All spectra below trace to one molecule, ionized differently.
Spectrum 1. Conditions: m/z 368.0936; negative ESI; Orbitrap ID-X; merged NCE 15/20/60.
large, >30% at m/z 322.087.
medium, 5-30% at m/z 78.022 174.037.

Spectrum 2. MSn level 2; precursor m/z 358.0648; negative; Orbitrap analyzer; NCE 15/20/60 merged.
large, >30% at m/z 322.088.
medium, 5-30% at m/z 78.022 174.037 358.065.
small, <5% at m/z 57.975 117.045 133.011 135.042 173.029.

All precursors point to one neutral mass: 323.0954 from 368.0936 as [M+HCOO]-; 323.0954 from 358.0648 as [M+Cl]-.
1. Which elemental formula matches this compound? C15H13N7S
2. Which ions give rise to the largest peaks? from the [M+HCOO]- precursor, 322.087 C15H12N7S-
3. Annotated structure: c1ccc(-c2csc(CCNc3ccc4nnnn4n3)n2)cc1
